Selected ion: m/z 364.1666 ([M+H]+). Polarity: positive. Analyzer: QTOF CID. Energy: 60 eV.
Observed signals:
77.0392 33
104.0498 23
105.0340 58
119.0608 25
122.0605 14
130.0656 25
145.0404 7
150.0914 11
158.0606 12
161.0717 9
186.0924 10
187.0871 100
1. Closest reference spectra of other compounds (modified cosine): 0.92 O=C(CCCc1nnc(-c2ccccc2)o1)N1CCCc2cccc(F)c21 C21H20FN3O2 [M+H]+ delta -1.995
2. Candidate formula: C21H21N3O3
3. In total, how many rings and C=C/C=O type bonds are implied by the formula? 13
4. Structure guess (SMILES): O=C(CCCc1nnc(-c2ccccc2)o1)N1CCCc2cccc(O)c21
